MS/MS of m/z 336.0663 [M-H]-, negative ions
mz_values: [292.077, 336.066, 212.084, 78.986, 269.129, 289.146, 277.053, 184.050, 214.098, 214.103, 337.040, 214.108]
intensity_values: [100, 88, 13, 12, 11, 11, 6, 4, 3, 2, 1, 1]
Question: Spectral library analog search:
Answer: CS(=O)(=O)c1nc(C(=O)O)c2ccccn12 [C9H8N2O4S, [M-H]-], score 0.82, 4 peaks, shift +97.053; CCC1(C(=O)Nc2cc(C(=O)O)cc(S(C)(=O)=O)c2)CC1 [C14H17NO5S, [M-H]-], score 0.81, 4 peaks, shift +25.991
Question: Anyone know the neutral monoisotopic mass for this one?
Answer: 337.0732
Question: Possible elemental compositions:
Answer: C14H15N3O5S (+1.0 ppm), C9H13ClF5N5O (+2.1 ppm), C10H16F5N3S2 (+8.9 ppm); 92 CHNOPSFCl formulas within 10 ppm
Question: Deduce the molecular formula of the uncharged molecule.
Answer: C14H15N3O5S
Question: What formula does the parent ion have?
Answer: C14H14N3O5S-
Question: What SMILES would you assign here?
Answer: CS(=O)(=O)c1nc(C(=O)N2CCCC2C(=O)O)c2ccccn12
Question: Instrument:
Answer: Bruker timsTOF Pro 2
Question: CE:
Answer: 20 eV
Question: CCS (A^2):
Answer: 180.9
